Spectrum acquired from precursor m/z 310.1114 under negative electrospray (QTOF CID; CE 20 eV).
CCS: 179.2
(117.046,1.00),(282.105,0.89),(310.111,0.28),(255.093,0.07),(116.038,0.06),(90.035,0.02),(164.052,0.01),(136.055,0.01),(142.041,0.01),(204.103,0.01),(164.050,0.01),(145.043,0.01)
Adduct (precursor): [M-H]-. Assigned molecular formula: C16H14FN5O. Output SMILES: Cc1cc(CNC(=O)c2ccc(-n3cnnn3)cc2)ccc1F.
